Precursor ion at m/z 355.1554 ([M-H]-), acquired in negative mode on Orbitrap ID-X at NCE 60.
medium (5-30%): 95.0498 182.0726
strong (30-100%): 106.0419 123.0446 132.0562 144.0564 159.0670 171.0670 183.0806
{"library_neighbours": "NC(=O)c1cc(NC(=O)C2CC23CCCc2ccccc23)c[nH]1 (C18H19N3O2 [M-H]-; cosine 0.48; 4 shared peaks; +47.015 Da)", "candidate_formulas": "C14H21F5N4O (-2.5 ppm), C22H20N4O (-2.9 ppm), C11H25FN6O4S (-4.3 ppm); 30 CHNOPSFCl formulas within 5 ppm", "formula": "C22H20N4O", "fragments": "183.0806 C13H11O-; 171.0670 C9H7N4-; 159.0670 C8H7N4-; 144.0564 C8H6N3-; 95.0498 C6H7O-", "class": "Benzenoids > Benzene and substituted derivatives > Diphenylethers", "smiles": "Nc1ccc2ncnc(NCCc3ccc(Oc4ccccc4)cc3)c2c1"}
